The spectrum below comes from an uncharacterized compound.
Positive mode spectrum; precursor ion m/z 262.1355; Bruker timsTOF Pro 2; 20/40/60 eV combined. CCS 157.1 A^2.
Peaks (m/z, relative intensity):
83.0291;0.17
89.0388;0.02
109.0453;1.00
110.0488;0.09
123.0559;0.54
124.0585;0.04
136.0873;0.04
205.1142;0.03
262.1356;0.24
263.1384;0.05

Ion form [M+H]+; neutral M computed as 262.1355 - 1.0073 = 261.1282.
Mass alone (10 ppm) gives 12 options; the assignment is C14H16FN3O, error +1.9 ppm, RDBE 8.
Here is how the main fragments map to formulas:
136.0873 C7H10N3+, loss of C7H7FO
123.0559 C6H7N2O+, loss of C8H10FN
109.0453 C7H6F+, loss of C7H11N3O; fluorobenzyl
Portions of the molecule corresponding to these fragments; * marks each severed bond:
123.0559 *C(=O)c1cnn(C)c1C
109.0453 *Cc1ccccc1F
The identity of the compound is Cc1c(C(=O)N(C)Cc2ccccc2F)cnn1C, formula C14H16FN3O.
